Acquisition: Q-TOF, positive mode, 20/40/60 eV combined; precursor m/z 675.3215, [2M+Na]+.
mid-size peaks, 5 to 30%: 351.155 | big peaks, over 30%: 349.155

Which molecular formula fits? C16H26N2O3S. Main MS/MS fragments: 349.155 C16H26N2NaO3S+.
